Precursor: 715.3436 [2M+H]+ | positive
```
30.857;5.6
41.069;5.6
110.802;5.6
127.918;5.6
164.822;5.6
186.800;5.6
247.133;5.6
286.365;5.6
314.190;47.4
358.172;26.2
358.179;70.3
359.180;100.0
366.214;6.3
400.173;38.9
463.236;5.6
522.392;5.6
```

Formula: C19H23N3O4
Groups: carboxylic acid; amide; benzene ring; imidazole
Smiles: O=C(O)C(C(=O)Nc1ccc2[nH]c(C3CCCO3)nc2c1)C1CCCC1
Name: 2-cyclopentyl-2-{[2-(oxolan-2-yl)-1H-1,3-benzodiazol-5-yl]carbamoyl}acetic acid
Instrument: Bruker timsTOF Pro 2
Collision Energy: 40 eV
Ccs: 266.4
